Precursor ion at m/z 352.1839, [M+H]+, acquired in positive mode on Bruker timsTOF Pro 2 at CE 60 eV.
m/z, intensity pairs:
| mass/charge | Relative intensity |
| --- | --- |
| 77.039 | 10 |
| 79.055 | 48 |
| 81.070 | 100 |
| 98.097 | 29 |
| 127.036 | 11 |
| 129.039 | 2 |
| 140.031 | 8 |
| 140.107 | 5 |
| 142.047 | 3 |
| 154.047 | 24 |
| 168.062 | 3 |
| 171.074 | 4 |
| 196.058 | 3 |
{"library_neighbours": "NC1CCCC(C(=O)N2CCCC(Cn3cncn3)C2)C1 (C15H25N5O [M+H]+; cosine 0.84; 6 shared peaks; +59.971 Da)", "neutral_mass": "351.1758", "formula": "C18H23F2N3O2", "fragments": "154.047 C8H6F2N+; 140.107 C8H14NO+; 140.031 C7H4F2N+; 127.036 C7H5F2+; 98.097 C6H12N+; 81.070 C6H9+; 79.055 C6H7+; 77.039 C6H5+", "diagnostic_ions": "77.039 = phenyl", "smiles": "CC(=O)NC1CCC(NC2CC(=O)N(c3c(F)cccc3F)C2)CC1"}
